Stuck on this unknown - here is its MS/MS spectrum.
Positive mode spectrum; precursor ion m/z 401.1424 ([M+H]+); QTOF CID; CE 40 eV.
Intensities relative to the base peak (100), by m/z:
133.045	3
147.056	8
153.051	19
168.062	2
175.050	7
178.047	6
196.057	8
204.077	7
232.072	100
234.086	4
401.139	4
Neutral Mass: 400.1347
Fragments: 232.072 C11H10N3O3+; 196.057 C10H8F2NO+; 153.051 C9H7F2+
Formula: C20H18F2N4O3
Rdbe: 13
Smiles: Cc1c(C(=O)N2CCc3c(F)ccc(F)c3C2)cnc2c1c(=O)n(C)c(=O)n2C
